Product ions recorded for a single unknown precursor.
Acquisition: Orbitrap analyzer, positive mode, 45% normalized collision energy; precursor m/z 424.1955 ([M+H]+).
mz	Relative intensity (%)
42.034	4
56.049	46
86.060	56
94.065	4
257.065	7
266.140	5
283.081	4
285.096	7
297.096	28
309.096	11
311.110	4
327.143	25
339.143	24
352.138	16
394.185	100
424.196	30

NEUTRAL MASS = 423.1882
FORMULA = C20H24F3N5O2
GROUPS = tertiary amine; aniline nitrogen; pyridine; piperidine; pyrrolidine; pyrazole; trifluoromethyl
SMILES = CC(C)n1nc(-c2cnc(N)c(OC(F)(F)F)c2)cc1C1C2CN(C3COC3)CC21
NAME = DLK-IN-1
